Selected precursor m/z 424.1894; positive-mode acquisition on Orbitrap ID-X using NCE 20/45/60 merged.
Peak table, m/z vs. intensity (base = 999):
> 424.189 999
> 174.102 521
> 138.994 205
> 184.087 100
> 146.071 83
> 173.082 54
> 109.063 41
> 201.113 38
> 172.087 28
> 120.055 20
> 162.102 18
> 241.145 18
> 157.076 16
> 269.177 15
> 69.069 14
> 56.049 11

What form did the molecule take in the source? [M+H]+
Monoisotopic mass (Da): 423.1826
Which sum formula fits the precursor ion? C23H27ClN5O+
Deduce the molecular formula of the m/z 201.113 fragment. C11H13N4+
If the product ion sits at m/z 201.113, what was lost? C12H14ClNO
What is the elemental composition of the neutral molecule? C23H26ClN5O
Double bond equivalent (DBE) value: 13
Assign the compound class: Organoheterocyclic compounds / Piperidines
SMILES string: O=C(c1ccccc1Cl)N1CCC2(CC1)Nc1cccnc1N=C2NC1CCCC1
Name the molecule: 1-(2-CHLOROBENZOYL)-N-CYCLOPENTYL-1'H-SPIRO[PIPERIDINE-4,2'-PYRIDO[2,3-B]PYRAZIN]-3'-AMINE
